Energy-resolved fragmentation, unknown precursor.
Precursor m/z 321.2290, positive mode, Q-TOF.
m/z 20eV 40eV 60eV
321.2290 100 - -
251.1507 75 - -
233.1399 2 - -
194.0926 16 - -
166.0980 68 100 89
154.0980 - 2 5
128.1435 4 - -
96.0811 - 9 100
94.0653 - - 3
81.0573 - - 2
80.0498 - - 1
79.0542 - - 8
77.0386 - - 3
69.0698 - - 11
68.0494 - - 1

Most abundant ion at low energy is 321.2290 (C17H29N4O2+); at high energy it is 96.0811 (C6H10N+).
{"adduct": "[M+H]+", "fragments": "251.1507 C12H19N4O2+, 194.0926 C9H12N3O2+, 166.0980 C8H12N3O+, 96.0811 C6H10N+, 69.0698 C5H9+", "formula": "C17H28N4O2", "smiles": "CC(C)C(C)N(C(=O)Cn1nc2n(c1=O)CCCCC2)C1CC1"}
